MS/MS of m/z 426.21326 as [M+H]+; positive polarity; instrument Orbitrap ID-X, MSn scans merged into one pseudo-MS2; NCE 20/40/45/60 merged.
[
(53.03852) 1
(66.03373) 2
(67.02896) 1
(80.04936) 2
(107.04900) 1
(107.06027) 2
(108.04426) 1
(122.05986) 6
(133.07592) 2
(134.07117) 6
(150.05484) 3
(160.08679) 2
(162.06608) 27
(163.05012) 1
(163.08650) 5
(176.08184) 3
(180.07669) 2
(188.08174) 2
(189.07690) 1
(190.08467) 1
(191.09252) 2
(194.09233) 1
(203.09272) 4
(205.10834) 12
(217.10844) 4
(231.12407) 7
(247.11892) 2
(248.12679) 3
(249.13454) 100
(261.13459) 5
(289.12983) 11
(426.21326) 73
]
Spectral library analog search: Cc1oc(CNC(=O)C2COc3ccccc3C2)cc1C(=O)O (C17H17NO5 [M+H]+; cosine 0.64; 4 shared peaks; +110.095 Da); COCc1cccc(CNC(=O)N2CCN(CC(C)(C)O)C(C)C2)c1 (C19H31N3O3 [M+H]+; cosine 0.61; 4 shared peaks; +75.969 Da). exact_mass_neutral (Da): 425.2063. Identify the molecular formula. C22H27N5O4. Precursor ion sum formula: C22H28N5O4+. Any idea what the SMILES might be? c1cc(OCC)ccc1NC(=O)Cn1c(N2CCOCC2)nc2cc(C)n(C)c2c1=O. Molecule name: 2-[5,6-DIMETHYL-2-(MORPHOLIN-4-YL)-4-OXO-3H,4H,5H-PYRROLO[3,2-D]PYRIMIDIN-3-YL]-N-(4-ETHOXYPHENYL)ACETAMIDE.
